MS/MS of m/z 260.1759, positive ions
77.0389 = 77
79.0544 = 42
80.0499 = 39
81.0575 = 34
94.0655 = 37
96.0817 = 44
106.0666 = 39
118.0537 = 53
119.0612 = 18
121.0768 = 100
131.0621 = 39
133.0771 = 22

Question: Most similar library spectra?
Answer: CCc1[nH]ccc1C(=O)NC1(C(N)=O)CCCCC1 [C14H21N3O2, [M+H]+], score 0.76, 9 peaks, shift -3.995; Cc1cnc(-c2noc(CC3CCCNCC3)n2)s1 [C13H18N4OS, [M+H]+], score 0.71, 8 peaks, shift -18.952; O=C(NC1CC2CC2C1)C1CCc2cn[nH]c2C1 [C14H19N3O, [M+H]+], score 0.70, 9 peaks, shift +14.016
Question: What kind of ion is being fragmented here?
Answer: [M+H]+
Question: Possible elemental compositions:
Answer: C15H21N3O (+0.6 ppm), C12H22FN3O2 (-3.8 ppm), C10H21F4N3 (+5.6 ppm), C14H26ClNO (-6.4 ppm), C8H18FN9 (+6.6 ppm); 6 CHNOPSFCl formulas within 10 ppm
Question: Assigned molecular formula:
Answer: C15H21N3O
Question: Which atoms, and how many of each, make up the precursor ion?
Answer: C15H22N3O+
Question: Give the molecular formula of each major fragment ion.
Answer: 121.0768 C7H9N2+, 118.0537 C7H6N2+, 77.0389 C6H5+
Question: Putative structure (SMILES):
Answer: CC1CN(C(=O)CCCC2CC2)Cc2cncnc21
Question: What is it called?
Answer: 4-cyclopropyl-1-{8-methyl-5H,6H,7H,8H-pyrido[4,3-d]pyrimidin-6-yl}butan-1-one
Question: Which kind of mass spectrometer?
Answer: Bruker timsTOF Pro 2
Question: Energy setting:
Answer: 60 eV
Question: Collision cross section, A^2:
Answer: 171.3
